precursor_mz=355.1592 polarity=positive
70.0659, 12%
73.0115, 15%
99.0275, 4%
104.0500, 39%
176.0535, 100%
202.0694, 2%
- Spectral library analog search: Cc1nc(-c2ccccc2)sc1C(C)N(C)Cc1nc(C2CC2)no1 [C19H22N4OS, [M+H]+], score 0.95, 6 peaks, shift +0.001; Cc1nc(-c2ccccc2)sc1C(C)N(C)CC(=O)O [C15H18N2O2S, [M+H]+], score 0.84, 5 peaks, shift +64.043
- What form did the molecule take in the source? [M+H]+
- Provide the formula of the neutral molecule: C19H22N4OS
- Candidate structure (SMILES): Cc1nc(-c2ccccc2)sc1C(C)N(C)Cc1noc(C2CC2)n1
- MS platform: Bruker timsTOF Pro 2
- Which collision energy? 60 eV
- CCS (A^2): 188.5
